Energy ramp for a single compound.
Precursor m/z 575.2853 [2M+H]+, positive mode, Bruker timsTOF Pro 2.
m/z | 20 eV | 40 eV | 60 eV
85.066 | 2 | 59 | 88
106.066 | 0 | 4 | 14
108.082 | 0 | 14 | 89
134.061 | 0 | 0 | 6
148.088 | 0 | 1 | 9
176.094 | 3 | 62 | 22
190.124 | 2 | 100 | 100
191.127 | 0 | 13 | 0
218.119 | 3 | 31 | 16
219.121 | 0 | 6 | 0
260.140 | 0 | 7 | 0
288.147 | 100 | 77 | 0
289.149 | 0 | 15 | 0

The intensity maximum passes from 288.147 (C14H18N5O2+) at low energy to 190.124 (C12H16NO+) at high energy.
1. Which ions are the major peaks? 288.147 C14H18N5O2+; 218.119 C13H16NO2+; 190.124 C12H16NO+; 176.094 C8H10N5+; 108.082 C7H10N+; 106.066 C7H8N+; 85.066 C5H9O+
2. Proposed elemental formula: C14H17N5O2
3. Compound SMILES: CC1CCC(C(=O)Nc2cccc(Cc3nn[nH]n3)c2)O1
